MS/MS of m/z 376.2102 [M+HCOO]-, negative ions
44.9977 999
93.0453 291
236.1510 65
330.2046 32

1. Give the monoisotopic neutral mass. 331.2121
2. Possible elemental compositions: C16H25N7O (-0.2 ppm), C21H27F2N (+2.5 ppm), C13H26FN7O2 (-3.6 ppm), C15H29N3O5 (+3.9 ppm), C15H29F4NO2 (-4.4 ppm); 8 CHNOPSFCl formulas within 5 ppm
3. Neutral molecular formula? C16H25N7O
4. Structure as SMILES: Cc1nc(C)n(CC2CCCN(C(=O)NC(C)c3cn[nH]c3)C2)n1
5. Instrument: Orbitrap ID-X
6. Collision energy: NCE 20%
